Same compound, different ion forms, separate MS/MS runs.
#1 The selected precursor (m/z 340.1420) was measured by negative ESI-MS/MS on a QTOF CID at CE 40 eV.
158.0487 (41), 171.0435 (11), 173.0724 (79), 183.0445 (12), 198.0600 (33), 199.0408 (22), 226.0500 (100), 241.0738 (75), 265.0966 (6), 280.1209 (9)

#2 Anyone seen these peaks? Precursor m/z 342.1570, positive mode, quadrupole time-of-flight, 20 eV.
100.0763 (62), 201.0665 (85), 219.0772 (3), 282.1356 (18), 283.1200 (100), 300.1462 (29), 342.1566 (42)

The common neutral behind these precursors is 341.1493 from 340.1420 as [M-H]-; 341.1497 from 342.1570 as [M+H]+.
{"formula": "C17H19N5O3", "fragments": "from the [M-H]- precursor, 280.1209 C15H14N5O-, 241.0738 C12H9N4O2-, 173.0724 C10H9N2O-", "smiles": "COc1cccc(-c2cc(-c3nc(C(C)(C)NC(C)=O)no3)[nH]n2)c1"}
